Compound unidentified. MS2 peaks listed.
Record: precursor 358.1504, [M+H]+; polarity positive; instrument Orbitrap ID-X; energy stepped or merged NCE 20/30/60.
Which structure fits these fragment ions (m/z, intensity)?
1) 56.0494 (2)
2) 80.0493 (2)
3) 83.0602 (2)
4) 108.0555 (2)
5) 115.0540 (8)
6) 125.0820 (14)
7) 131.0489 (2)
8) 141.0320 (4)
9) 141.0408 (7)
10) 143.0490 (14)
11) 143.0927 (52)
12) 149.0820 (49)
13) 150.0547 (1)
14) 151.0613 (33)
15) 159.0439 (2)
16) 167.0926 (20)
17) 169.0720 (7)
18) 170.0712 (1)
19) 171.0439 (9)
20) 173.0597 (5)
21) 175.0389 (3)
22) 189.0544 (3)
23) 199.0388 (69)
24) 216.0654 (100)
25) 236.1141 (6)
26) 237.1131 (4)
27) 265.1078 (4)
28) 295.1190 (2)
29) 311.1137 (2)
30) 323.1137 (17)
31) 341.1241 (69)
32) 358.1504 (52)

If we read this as [M+H]+, the neutral should be 358.1504 - 1.0073 = 357.1431 Da.
32 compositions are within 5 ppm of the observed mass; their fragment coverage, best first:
C17H19N5O4 -1.6 ppm, 97%
C15H21F2N5OS -1.0 ppm, 91%
C11H20N9O3P +1.3 ppm, 83%
Anyone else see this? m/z 171.0439 fits C11H7O2+ from C17H19N5O4 but nothing from C15H21F2N5OS.
Taking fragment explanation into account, C17H19N5O4 ranks highest (-1.6 ppm; RDBE 11).
Sub-formulas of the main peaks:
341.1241 C17H17N4O4+, loss of ammonia (H3N)
323.1137 C17H15N4O3+, loss of H5NO
216.0654 C12H10NO3+, loss of C5H10N4O
199.0388 C12H7O3+, loss of C5H13N5O
151.0613 C6H7N4O+, loss of C11H13NO3
149.0820 C7H9N4+, loss of C10H11NO4
143.0927 C5H11N4O+, loss of C12H9NO3
Rough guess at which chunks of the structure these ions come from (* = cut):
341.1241 *C(=O)C1=C(C)Nc2nc(CCCO)nn2C1c1ccc2c(c1)OCO2
323.1137 *CCCc1nc2n(n1)C(c1ccc3c(c1)OCO3)C(C(*)=O)=C(C)N2
216.0654 *C(C)=C(C(N)=O)C(*)c1ccc2c(c1)OCO2
143.0927 *Nc1nc(CCCO)nn1*
Spectrum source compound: CC1=C(C(N)=O)C(c2ccc3c(c2)OCO3)n2nc(CCCO)nc2N1, C17H19N5O4.
